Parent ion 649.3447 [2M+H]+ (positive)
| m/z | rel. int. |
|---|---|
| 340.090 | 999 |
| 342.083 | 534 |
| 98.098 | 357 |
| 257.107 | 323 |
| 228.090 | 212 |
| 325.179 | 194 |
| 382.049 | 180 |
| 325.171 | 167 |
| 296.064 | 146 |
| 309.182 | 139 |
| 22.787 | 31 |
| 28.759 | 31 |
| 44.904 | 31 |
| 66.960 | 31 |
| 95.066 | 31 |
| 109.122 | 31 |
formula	C16H24N2O5
smiles	O=C(O)CC1CN(C(=O)C2CC(=O)N(C3CCCC3)C2)CCO1
name	2-[4-(1-cyclopentyl-5-oxopyrrolidine-3-carbonyl)morpholin-2-yl]acetic acid
instrument	Bruker timsTOF Pro 2
collision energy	20/40/60 eV combined
ccs	243.4
